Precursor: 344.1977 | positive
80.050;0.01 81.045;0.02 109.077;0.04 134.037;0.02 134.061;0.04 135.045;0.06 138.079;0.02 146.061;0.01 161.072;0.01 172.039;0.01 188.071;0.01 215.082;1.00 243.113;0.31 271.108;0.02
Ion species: [M+H]+
Monoisotopic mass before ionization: 343.1896
Which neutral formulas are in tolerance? C12H31ClN5O2P (+0.1 ppm), C19H25N3O3 (+2.4 ppm), C17H27F2N3S (+3.1 ppm), C14H25F4N3O2 (+6.2 ppm), C12H30N3O6P (+9.3 ppm); 39 CHNOPSFCl formulas within 10 ppm
Top-ranked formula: C19H25N3O3
Proposed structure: O(Cc1nnc(C2CCC2)o1)c1ccc(C)cc1C(=O)NCC(C)C
Assigned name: 2-[(5-cyclobutyl-1,3,4-oxadiazol-2-yl)methoxy]-5-methyl-N-(2-methylpropyl)benzamide
Instrument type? Bruker timsTOF Pro 2
Collision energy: 40 eV
CCS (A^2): 191.1
